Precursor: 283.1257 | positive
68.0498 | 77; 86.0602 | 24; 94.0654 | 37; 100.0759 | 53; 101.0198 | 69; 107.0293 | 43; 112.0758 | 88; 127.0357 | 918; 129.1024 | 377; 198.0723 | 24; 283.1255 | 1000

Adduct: [M+H]+
Candidate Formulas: C16H20ClFO (-0.9 ppm), C14H16F2N2O2 (+1.6 ppm), C17H18N2S (-2.3 ppm), C17H15FN2O (+5.6 ppm), C9H19FN4O3S (+7.9 ppm); 23 CHNOPSFCl formulas within 10 ppm
Formula: C14H16F2N2O2
Smiles: C12CNCC1N(C(=O)Cc1cccc(F)c1F)CCO2
Instrument: Bruker timsTOF Pro 2
Collision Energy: 20/40/60 eV combined
Ccs: 161.8
